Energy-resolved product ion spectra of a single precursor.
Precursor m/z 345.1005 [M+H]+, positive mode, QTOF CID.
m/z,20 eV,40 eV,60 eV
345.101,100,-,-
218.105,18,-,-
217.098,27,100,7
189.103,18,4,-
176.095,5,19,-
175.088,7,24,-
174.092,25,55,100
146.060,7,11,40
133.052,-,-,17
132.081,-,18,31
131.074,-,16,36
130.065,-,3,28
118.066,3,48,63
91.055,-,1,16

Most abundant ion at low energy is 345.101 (C18H18ClN2O3+); at high energy it is 174.092 (C11H12NO+).
Which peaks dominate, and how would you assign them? 218.105 C12H14N2O2+; 217.098 C12H13N2O2+; 189.103 C11H13N2O+; 176.095 C10H12N2O+; 174.092 C11H12NO+; 146.060 C9H8NO+; 132.081 C9H10N+; 131.074 C9H9N+. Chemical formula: C18H17ClN2O3. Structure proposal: c1(Cl)ccccc1OCC(=O)N1CCCc2c(C(N)=O)cccc21.
